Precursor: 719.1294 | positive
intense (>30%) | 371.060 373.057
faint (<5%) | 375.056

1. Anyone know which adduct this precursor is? [2M+Na]+
2. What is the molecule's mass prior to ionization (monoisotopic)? 348.0699
3. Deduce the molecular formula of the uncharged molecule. C17H17ClN2O2S
4. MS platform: Bruker timsTOF Pro 2
5. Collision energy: 20 eV
6. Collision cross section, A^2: 262.4
